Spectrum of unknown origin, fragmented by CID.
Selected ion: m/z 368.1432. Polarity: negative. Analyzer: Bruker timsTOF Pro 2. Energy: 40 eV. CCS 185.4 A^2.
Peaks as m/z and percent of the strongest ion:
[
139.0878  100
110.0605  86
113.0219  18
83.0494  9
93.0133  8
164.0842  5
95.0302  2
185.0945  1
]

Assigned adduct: [M+HCOO]-. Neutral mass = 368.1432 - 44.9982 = 323.1450 Da.
formula_candidates=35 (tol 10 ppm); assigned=C16H19F2N3O2; error=+1.4 ppm; rdbe=8
Annotated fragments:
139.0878 C7H11N2O-, loss of C10H9F2NO3
113.0219 C6H3F2-, loss of C11H17N3O4
110.0605 C6H8NO-, loss of C11H12F2N2O3
93.0133 C6H2F-, loss of C11H18FN3O4
83.0494 C5H7O-, loss of C12H13F2N3O3
Hence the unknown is CC(NC(=O)N1CC(NC(=O)C2CC2)C1)c1cccc(F)c1F, corresponding to C16H19F2N3O2.
